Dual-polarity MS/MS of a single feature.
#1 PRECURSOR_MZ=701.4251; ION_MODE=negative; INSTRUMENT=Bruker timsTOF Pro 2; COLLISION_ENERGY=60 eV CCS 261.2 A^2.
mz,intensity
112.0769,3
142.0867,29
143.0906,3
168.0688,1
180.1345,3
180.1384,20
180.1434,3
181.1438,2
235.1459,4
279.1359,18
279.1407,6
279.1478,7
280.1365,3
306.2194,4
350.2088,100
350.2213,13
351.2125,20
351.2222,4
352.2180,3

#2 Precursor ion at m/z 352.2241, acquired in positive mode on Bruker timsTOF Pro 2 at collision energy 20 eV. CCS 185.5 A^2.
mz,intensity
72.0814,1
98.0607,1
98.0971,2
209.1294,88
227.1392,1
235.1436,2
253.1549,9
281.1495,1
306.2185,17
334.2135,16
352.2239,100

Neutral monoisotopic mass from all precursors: 351.2162 from 701.4251 as [2M-H]-, 351.2168 from 352.2241 as [M+H]+.
formula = C18H29N3O4
fragments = from the [2M-H]- precursor, 350.2088 C18H28N3O4-; 306.2194 C17H28N3O2-; 235.1459 C13H19N2O2-; 180.1384 C11H18NO-; 142.0867 C7H12NO2-
smiles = O=C(NC1(C(=O)O)CCCCC1)C1CCCN(C(=O)N2CCCC2)C1
